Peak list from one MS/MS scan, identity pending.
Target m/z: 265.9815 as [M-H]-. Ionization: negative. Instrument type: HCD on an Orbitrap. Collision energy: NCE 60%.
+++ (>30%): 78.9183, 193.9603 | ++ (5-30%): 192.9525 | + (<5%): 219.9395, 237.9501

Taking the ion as [M-H]-, the neutral mass is 265.9815 + 1.0073 = 266.9888 Da.
Elemental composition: C11H10BrNO2, -2.7 ppm, RDBE 7.
Fragments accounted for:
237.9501 C9H5BrNO2-, loss of ethylene (C2H4)
193.9603 C8H5BrN-, loss of C3H4O2
192.9525 C8H4BrN-, loss of C3H5O2
78.9183 Br-, loss of C11H9NO2; bromide
Fragment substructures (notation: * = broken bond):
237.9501 *OC(=O)c1c[nH]c2cc(Br)ccc12
193.9603 *c1c[nH]c2cc(Br)ccc12
192.9525 *c1c[nH]c2cc(Br)ccc12
Spectrum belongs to ethyl 6-bromo-1H-indole-3-carboxylate (C11H10BrNO2); structure given as CCOC(=O)c1c[nH]c2cc(Br)ccc12.
Chemical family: Organoheterocyclic compounds > Indoles and derivatives
Organisms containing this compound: Iotrochota purpurea
